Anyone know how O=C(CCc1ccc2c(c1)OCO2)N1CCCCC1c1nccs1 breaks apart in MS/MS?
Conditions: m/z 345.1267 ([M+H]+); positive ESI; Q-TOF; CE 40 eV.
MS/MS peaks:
DOMINANT (over 30%): 84.081; 86.006; 135.044. INTERMEDIATE (5 to 30%): 152.053. MINOR (up to 5%): 169.080.
